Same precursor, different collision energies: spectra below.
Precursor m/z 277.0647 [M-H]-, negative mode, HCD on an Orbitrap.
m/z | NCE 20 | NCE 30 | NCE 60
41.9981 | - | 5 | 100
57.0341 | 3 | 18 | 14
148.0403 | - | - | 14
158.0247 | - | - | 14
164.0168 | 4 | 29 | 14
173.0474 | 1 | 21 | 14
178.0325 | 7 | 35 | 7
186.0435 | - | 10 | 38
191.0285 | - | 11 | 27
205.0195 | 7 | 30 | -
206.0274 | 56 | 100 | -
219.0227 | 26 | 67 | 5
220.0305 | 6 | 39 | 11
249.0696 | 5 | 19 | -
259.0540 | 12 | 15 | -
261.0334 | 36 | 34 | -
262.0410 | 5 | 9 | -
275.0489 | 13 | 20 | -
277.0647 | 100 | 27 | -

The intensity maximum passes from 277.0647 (C13H13N2O3S-) at low energy to 41.9981 (CNO-) at high energy.
1. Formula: C13H14N2O3S
2. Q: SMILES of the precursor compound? CC1(O)CN(C(=O)c2ccc3c(c2)NC(=O)CS3)C1
